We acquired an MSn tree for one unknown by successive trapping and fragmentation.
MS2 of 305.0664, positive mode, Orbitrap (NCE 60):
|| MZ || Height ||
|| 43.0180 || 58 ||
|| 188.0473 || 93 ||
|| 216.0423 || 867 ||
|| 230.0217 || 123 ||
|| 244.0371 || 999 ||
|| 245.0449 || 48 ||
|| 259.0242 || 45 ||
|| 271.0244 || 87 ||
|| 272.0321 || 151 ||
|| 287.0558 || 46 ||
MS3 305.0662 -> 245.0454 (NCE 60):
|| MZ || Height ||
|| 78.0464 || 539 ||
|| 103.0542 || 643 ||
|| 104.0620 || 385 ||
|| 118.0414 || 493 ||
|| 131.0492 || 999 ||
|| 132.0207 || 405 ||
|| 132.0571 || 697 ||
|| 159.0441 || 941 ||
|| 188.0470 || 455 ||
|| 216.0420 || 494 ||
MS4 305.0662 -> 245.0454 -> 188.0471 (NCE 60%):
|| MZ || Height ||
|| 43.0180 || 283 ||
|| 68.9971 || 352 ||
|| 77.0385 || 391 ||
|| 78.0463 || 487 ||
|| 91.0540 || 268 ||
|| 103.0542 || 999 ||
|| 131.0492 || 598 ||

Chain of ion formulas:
C15H13O7+ -(C2H4O2)-> C13H9O5+ -(C2HO2)-> C11H8O3+
ADDUCT: [M+H]+
FORMULA: C15H12O7
SMILES: COc1cc2oc3c(c(=O)c2c(C(=O)O)c1O)COC(C)=C3
